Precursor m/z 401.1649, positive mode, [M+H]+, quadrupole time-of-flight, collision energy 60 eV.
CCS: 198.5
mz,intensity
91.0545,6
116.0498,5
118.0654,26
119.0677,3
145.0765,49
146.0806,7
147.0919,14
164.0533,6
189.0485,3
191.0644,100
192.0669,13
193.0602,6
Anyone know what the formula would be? C20H24N4O3S
2D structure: Cc1nc(SCC(=O)N2CC(=O)NC(=O)C23CCCCC3)c(C#N)c(C)c1C
Annotated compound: 2-[(2-{3,5-dioxo-1,4-diazaspiro[5.5]undecan-1-yl}-2-oxoethyl)sulfanyl]-4,5,6-trimethylpyridine-3-carbonitrile
